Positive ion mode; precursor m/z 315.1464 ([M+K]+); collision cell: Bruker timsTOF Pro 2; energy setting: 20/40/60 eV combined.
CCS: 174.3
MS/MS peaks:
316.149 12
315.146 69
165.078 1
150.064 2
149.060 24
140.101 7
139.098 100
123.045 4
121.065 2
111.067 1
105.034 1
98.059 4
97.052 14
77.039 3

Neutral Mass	276.1838
Formula	C16H24N2O2
Rdbe	6
Smiles	Cc1cc(C(=O)NC(CCO)C2CCCCC2)ccn1
